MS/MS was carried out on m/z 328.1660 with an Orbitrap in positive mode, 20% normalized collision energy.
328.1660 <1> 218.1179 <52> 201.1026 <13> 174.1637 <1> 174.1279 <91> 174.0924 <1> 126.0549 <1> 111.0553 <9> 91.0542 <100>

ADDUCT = [M+H]+
CANDIDATE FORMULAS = C18H21N3O3 (+1.3 ppm), C12H27Cl2N5O (-1.7 ppm), C10H25N5O5S (+3.3 ppm); 17 CHNOPSFCl formulas within 5 ppm
FORMULA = C18H21N3O3
SMILES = Cc1nccc(OC2CCCN(C(=O)OCc3ccccc3)C2)n1
